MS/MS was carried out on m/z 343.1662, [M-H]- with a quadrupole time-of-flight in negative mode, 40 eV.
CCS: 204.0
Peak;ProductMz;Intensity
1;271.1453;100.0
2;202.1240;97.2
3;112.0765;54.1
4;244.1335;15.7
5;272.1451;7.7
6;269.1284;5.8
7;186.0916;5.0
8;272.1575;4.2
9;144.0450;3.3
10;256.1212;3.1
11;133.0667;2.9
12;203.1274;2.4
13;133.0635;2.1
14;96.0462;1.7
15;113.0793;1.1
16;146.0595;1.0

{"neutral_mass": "344.1736", "candidate_formulas": "C19H24N2O4 (-0.4 ppm), C19H30ClFS (-1.7 ppm), C18H27F2O2P (+5.2 ppm), C12H29FN4O2S2 (+5.5 ppm), C12H24ClF3N6 (+9.2 ppm); 52 CHNOPSFCl formulas within 10 ppm", "formula": "C19H24N2O4", "rdbe": "9", "smiles": "O=C(NC1(C(=O)O)CCC1)c1ccc(CNC(=O)C2CCCC2)cc1"}
